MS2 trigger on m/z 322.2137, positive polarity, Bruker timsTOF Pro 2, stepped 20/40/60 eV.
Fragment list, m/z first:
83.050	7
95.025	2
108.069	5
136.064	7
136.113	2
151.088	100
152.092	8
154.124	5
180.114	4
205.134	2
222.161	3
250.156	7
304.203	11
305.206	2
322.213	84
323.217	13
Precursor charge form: [M+H]+
Which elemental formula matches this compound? C17H27N3O3
Major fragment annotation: 304.203 C17H26N3O2+, 250.156 C13H20N3O2+, 151.088 C8H11N2O+, 136.064 C7H8N2O+, 83.050 C5H7O+
Structure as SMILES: CC1(C)CN(C(=O)c2cc(C(C)(C)C)n[nH]2)CC2(CCOC2)O1
